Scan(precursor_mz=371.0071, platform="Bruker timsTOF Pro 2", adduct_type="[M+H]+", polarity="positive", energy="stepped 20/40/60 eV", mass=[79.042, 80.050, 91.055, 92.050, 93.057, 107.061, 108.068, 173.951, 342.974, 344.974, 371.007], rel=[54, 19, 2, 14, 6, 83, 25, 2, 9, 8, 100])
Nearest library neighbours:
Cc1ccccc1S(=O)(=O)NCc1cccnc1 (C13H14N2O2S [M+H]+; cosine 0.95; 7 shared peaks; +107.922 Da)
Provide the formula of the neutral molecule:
C14H15BrN2O3S
Structure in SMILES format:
CCOc1cc(S(=O)(=O)NCc2cccnc2)ccc1Br
What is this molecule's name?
4-bromo-3-ethoxy-N-[(pyridin-3-yl)methyl]benzene-1-sulfonamide
